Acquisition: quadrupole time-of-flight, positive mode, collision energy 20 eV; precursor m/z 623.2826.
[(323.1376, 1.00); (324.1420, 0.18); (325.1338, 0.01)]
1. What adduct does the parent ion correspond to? [2M+Na]+
2. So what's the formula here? C17H20N2O3
3. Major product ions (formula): 323.1376 C17H20N2NaO3+
